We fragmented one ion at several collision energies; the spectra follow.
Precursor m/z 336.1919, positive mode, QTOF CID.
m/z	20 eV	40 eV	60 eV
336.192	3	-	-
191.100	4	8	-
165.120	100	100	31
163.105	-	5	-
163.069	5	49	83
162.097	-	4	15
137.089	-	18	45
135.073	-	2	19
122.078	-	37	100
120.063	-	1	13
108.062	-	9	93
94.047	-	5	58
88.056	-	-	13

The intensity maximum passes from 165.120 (C7H15F2N2+) at low energy to 122.078 (C5H10F2N+) at high energy.
Ion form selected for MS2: [M+H]+. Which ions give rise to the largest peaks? 165.120 C7H15F2N2+; 163.069 C6H9F2N2O+; 137.089 C5H11F2N2+; 135.073 C5H9F2N2+; 122.078 C5H10F2N+; 120.063 C5H8F2N+; 108.062 C4H8F2N+; 94.047 C3H6F2N+. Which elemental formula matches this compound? C15H27F2N3OS. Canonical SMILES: CCSC1CCC(NC(=O)N2CCCN(CC(F)F)CC2)C1.
